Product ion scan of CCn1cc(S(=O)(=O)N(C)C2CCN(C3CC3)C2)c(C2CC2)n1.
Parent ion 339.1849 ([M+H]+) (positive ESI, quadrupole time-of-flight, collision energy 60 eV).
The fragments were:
110.097,"100"
80.049,"32"
82.065,"27"
108.081,"25"
70.065,"24"
98.006,"23"
94.065,"22"
95.073,"20"
84.081,"19"
125.017,"18"
68.050,"15"
119.060,"14"
